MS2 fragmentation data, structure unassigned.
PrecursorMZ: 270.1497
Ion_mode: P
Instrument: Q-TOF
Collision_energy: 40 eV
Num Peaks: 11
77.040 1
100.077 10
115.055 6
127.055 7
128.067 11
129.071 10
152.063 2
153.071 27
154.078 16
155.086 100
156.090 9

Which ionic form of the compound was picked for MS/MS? [M+H]+
Exact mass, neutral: 269.1416
Looking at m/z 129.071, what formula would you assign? C10H9+
Which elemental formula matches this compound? C17H19NO2
Compound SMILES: O=C(O)C1CCCN1CCc1ccc2ccccc2c1
